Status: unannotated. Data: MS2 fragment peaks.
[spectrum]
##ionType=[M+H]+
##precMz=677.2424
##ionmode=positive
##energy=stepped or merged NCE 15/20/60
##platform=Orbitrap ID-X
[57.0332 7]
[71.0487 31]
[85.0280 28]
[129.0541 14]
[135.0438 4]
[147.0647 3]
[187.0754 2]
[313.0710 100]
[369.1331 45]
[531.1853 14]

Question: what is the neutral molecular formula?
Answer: C33H40O15
Question: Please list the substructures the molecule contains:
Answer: phenol; alcohol; methoxy; glycoside; benzene ring; prenyl
Question: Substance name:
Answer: Icariin
Question: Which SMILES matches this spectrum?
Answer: C1(CO)OC(Oc2cc(O)c3c(=O)c(OC4OC(C)C(O)C(O)C4O)c(-c4ccc(OC)cc4)oc3c2CC=C(C)C)C(O)C(O)C1O
